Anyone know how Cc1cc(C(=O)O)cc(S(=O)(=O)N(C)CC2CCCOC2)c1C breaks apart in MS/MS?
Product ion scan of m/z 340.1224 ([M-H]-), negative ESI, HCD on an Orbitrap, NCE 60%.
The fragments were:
63.9621 <57>
64.9699 <100>
192.0703 <6>
